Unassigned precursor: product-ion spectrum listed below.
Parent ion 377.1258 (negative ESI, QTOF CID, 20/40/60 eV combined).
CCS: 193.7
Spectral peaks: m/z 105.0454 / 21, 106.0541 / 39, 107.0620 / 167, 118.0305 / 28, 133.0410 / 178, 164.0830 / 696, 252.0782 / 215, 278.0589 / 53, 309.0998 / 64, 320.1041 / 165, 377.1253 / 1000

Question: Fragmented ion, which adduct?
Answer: [M-H]-
Question: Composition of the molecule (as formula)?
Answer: C20H18N4O4
Question: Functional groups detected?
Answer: amide, urea, benzene ring, furan
Question: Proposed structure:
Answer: CNC(=O)Nc1ccc(NC(=O)c2ccccc2NC(=O)c2ccco2)cc1
